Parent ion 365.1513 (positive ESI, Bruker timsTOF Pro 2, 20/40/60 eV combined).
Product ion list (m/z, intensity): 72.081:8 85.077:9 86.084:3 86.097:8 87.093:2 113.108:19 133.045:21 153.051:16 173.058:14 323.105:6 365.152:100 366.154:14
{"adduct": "[M+H]+", "fragments": "173.058 C9H8F3+; 153.051 C9H7F2+; 133.045 C9H6F+; 113.108 C6H13N2+; 85.077 C4H9N2+", "formula": "C16H23F3N2O2S", "rdbe": "5", "groups": "tertiary amine; sulfonamide; benzene ring; piperazine; trifluoromethyl", "smiles": "CC(C)N1CCN(S(=O)(=O)CCc2ccc(C(F)(F)F)cc2)CC1", "name": "1-(propan-2-yl)-4-{2-[4-(trifluoromethyl)phenyl]ethanesulfonyl}piperazine"}
